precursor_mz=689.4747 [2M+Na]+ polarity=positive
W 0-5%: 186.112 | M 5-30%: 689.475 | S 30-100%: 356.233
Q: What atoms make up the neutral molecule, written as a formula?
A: C19H31N3O2
Q: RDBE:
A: 6
Q: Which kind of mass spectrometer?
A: Bruker timsTOF Pro 2
Q: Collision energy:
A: stepped 20/40/60 eV
Q: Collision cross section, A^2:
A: 267.9
